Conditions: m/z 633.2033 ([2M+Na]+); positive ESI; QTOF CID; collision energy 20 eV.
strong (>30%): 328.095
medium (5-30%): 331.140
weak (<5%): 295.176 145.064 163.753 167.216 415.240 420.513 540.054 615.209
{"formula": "C16H16FNO4", "smiles": "CC(CN(C(=O)c1cc2cc(F)ccc2o1)C1CC1)C(=O)O"}
